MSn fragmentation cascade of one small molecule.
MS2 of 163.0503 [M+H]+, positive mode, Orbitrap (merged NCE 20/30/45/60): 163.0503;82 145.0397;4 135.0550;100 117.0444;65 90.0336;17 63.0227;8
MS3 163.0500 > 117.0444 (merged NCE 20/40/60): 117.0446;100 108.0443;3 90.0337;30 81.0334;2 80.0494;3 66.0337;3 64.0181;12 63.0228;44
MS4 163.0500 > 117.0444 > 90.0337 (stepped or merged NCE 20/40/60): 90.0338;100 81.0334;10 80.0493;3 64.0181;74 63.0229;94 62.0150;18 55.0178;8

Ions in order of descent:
C8H7N2O2+ -(CH2O2)-> C7H5N2+ -(CHN)-> C6H4N+
1. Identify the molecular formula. C8H6N2O2
2. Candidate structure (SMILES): O=C(O)c1ccc2[nH]ccc2n1
